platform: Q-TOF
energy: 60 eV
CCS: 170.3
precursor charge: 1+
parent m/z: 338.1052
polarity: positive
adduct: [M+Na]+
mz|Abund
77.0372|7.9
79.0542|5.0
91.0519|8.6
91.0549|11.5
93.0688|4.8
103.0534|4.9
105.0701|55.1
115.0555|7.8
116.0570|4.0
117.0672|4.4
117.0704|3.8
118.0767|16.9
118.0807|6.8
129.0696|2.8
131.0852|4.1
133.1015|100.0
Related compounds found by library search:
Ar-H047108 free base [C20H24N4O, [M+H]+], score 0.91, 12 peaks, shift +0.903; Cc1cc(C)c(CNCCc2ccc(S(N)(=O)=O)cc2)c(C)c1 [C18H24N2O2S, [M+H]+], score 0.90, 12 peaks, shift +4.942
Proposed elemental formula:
C15H17N5OS
Can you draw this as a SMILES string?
Cc1cc(C)c(CSc2nnc(Cn3cncn3)o2)c(C)c1
Assigned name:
2-[(1H-1,2,4-triazol-1-yl)methyl]-5-{[(2,4,6-trimethylphenyl)methyl]sulfanyl}-1,3,4-oxadiazole
